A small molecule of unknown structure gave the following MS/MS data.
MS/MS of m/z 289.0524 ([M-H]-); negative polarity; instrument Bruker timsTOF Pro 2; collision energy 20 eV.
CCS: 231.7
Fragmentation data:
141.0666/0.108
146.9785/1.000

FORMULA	C10H15ClN4O2S
SMILES	Cc1nsc(NC(=O)NCC(C)(C)C(N)=O)c1Cl
